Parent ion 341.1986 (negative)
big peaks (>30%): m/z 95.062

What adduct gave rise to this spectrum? [M-H]-. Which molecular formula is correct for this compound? C19H26N4O2. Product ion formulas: 95.062 C5H7N2-. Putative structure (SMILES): Cc1cc(C)n(Cc2ccc(C(=O)NCC(=O)NC(C)(C)C)cc2)n1. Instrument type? Bruker timsTOF Pro 2. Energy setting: 60 eV. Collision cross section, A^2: 198.0.
